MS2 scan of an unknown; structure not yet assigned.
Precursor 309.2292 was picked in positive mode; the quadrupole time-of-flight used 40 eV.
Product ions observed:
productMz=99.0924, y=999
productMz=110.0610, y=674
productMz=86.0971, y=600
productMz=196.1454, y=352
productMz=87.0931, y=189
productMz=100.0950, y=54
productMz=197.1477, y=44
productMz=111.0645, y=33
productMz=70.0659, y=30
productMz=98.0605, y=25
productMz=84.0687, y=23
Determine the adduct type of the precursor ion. [M+H]+. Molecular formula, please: C16H28N4O2. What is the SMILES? Cc1nc(CN2CCN(C(=O)C(N)C(C)(C)C)CC2)oc1C.
